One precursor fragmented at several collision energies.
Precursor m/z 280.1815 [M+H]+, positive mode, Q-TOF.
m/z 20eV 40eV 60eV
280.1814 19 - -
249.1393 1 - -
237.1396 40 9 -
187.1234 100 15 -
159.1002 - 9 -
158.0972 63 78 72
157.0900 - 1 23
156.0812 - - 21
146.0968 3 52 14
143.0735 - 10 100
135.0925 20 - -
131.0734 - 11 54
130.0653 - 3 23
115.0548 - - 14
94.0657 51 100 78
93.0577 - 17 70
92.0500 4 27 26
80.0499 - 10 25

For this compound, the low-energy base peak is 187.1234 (C12H15N2+) and the high-energy base peak is 143.0735 (C10H9N+).
Product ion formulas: 187.1234 C12H15N2+, 158.0972 C11H12N+, 157.0900 C11H11N+, 156.0812 C11H10N+, 146.0968 C10H12N+, 143.0735 C10H9N+, 135.0925 C8H11N2+, 131.0734 C9H9N+
Which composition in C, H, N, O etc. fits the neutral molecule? C18H21N3
Structure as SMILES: Cc1ccc2[nH]c(CN(C)Cc3cccnc3)cc2c1C
Assigned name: [(4,5-dimethyl-1H-indol-2-yl)methyl](methyl)[(pyridin-3-yl)methyl]amine
